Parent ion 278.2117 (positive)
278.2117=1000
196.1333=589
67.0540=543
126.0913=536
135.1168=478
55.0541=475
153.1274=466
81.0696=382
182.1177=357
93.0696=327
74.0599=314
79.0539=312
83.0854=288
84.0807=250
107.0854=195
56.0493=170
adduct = [M+H-H2O]+
formula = C17H29NO3
rdbe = 4
smiles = CC(O)(CC(=O)NC1CCOC2(CCCCC2)C1)C1CC1
instrument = Orbitrap ID-X
collision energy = stepped or merged NCE 20/30/60
